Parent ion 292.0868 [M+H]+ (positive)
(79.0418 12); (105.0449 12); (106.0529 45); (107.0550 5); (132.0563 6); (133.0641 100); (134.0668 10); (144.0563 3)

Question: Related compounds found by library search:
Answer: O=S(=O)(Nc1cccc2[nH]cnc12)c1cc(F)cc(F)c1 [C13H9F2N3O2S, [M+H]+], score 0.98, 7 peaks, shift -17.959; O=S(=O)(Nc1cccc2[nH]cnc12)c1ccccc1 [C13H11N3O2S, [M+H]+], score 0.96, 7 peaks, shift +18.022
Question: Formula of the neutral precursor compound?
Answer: C12H13N5O2S
Question: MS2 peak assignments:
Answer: 132.0563 C7H6N3+, 79.0418 C5H5N+
Question: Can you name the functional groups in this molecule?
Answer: aniline nitrogen, sulfonamide, benzene ring, imidazole
Question: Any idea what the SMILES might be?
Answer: CCn1cnc(S(=O)(=O)Nc2cccc3[nH]cnc23)c1
Question: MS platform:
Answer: Bruker timsTOF Pro 2
Question: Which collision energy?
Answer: 60 eV
Question: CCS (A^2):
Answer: 162.9
